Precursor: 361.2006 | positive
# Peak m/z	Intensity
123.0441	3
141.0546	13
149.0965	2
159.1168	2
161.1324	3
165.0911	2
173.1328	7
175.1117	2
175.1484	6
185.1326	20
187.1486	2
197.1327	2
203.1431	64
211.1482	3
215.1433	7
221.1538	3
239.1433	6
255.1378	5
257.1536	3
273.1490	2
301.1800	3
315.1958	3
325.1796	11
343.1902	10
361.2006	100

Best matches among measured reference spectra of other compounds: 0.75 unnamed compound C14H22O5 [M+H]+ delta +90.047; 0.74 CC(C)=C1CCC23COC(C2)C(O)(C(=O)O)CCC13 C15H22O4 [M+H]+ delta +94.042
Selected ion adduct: [M+H]+
Monoisotopic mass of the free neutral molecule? 360.1937
Formula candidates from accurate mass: C11H26F2N6O5 (+0.1 ppm), C19H30F2O2S (-0.4 ppm), C21H28O5 (-1.0 ppm), C16H31F3O3S (-3.5 ppm); 25 CHNOPSFCl formulas within 5 ppm
What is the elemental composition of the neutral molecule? C21H28O5
Peak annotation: 343.1902 C21H27O4+, 325.1796 C21H25O3+, 239.1433 C17H19O+, 215.1433 C15H19O+, 203.1431 C14H19O+, 185.1326 C14H17+, 173.1328 C13H17+, 141.0546 C7H9O3+
Can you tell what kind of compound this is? Naphthopyrans
Proposed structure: C1C(=O)C2=C(OC1C)OC1(C)CCC3C(C)(C)C4OC4C(=O)C3(C)C1C2
Instrument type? Orbitrap ID-X
Which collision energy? NCE 20
